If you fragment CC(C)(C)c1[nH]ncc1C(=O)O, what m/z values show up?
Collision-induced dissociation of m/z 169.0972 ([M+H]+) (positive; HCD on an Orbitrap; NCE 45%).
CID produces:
**s (over 30%)** 57.070 [C4H9+]; 69.044 [C3H5N2+]
**m (5 to 30%)** 113.034 [C4H5N2O2+]; 42.034; 41.038 [C3H5+]; 135.055 [C7H7N2O+]; 95.024 [C4H3N2O+]; 169.097 [C8H13N2O2+]
**w (up to 5%)** 80.049; 154.073 [C7H10N2O2+]; 70.028; 68.013; 139.050 [C6H7N2O2+]; 109.076 [C6H9N2+]; 95.060 [C5H7N2+]; 110.083 [C6H10N2+]
